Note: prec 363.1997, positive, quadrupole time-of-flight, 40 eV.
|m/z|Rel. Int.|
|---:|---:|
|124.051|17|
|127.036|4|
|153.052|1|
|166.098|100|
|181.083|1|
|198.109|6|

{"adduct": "[M+H]+", "neutral_mass": "362.1918", "candidate_formulas": "C19H24F2N4O (+1.7 ppm), C15H29F3O6 (+2.2 ppm), C21H30O3S (+2.4 ppm), C17H29F2N2O2P (-2.9 ppm); 48 CHNOPSFCl formulas within 10 ppm", "formula": "C19H24F2N4O", "smiles": "CCCc1cc(NC(=O)N2CCCC(c3cc(F)ccc3F)C2)n(C)n1"}
